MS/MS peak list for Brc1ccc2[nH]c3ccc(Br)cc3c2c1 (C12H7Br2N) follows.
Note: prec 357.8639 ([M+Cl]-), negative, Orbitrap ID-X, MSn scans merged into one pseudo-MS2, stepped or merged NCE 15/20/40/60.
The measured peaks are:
mz,intensity,formula
78.9187,999,Br-
241.9610,24,C12H5BrN-
321.8871,594,C12H6Br2N-
